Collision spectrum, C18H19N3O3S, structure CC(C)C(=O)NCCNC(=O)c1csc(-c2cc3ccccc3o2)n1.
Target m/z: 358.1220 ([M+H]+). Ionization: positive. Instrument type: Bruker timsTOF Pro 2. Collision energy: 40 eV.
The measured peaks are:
strong (>30%): 227.028 [C12H7N2OS+] 228.012 [C12H6NO2S+] 271.054 [C14H11N2O2S+]
medium (5-30%): 114.092 [C6H12NO+] 156.045 270.070 [C14H12N3OS+] 273.053
weak (<5%): 200.017 [C11H6NOS+] 230.009
